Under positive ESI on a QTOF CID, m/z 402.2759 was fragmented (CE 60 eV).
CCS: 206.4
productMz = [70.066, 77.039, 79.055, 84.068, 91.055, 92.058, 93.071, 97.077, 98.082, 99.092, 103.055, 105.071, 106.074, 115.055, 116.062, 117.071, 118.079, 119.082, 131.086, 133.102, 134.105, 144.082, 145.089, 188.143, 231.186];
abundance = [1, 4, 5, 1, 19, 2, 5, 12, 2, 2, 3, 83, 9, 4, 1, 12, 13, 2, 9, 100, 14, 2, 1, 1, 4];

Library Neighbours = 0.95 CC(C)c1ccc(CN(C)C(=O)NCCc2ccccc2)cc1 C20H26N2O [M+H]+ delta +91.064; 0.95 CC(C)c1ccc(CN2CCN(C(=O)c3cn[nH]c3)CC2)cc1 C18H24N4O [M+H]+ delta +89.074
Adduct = [M+H]+
Neutral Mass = 401.2678
Candidate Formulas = C14H37FN7O3P (+1.7 ppm), C23H35N3O3 (+1.9 ppm), C20H39ClF3NO (+3.5 ppm), C19H39F3NO2P (+3.9 ppm), C20H37ClFN5 (-8.8 ppm); 32 CHNOPSFCl formulas within 10 ppm
Formula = C23H35N3O3
Fragments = 133.102 C10H13+, 131.086 C10H11+, 118.079 C9H10+, 117.071 C9H9+, 105.071 C8H9+, 97.077 C5H9N2+, 93.071 C7H9+, 91.055 C7H7+
Smiles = COC(=O)C1CCN(C(=O)CN2CCN(Cc3ccc(C(C)C)cc3)CC2)CC1
